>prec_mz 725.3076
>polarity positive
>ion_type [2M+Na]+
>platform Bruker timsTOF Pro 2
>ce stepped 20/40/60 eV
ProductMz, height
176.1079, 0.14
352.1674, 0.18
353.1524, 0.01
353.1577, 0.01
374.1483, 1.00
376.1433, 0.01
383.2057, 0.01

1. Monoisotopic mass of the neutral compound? 351.1583
2. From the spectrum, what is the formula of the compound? C20H21N3O3
3. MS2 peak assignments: 374.1483 C20H21N3NaO3+, 176.1079 C11H14NO+
4. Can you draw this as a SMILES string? CCN(CC)c1ccc(C(=O)OCc2nnc(-c3ccccc3)o2)cc1
